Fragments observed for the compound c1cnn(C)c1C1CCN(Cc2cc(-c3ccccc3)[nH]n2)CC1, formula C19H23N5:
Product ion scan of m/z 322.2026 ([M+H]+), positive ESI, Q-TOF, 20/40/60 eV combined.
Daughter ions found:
157.0768 → 100 = C10H9N2+
322.2032 → 94 = C19H24N5+
128.0625 → 58
129.0699 → 25
166.1346 → 25 = C9H16N3+
127.0547 → 24
84.0808 → 5 = C5H10N+
103.0543 → 4
77.0387 → 3 = C6H5+
